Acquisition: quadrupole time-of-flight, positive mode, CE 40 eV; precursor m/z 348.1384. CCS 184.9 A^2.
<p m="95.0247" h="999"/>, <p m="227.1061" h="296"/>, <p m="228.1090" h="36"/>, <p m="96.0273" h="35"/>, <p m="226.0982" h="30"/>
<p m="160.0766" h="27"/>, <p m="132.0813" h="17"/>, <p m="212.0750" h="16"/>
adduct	[M+H]+
candidate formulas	C17H21N3O3S (+2.2 ppm), C11H23F2N3O5S (-4.4 ppm), C11H22N7O2PS (+5.2 ppm), C13H23ClN5O2P (+9.6 ppm); 72 CHNOPSFCl formulas within 10 ppm
formula	C17H21N3O3S
fragments	226.0982 C13H12N3O+, 95.0247 C4H3N2O+
smiles	CC(C)n1nccc1C(=O)N1CCCc2cc(S(C)(=O)=O)ccc21
